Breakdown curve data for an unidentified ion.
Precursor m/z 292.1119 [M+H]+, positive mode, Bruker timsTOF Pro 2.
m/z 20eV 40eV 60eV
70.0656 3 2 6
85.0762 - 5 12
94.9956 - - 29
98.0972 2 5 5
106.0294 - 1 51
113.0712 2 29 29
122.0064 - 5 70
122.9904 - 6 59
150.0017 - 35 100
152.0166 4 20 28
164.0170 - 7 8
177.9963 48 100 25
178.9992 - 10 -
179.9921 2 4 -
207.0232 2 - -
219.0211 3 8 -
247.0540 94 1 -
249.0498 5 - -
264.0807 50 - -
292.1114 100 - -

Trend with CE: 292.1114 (C14H18N3O2S+) dominant early, 150.0017 (C7H4NOS+) dominant late.
Major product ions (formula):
264.0807 C12H14N3O2S+, 247.0540 C12H11N2O2S+, 177.9963 C8H4NO2S+, 152.0166 C7H6NOS+, 150.0017 C7H4NOS+, 122.0064 C6H4NS+, 113.0712 C5H9N2O+, 106.0294 C6H4NO+
Composition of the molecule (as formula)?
C14H17N3O2S
Give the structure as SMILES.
n1c(C(=O)N2CCC(N(C)C)C2)sc2cc(O)ccc12
